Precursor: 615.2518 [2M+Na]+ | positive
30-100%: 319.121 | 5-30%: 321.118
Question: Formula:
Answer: C13H20N4O2S
Question: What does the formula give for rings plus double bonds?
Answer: 6
Question: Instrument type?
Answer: Bruker timsTOF Pro 2
Question: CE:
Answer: 20 eV
Question: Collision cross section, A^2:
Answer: 237.8
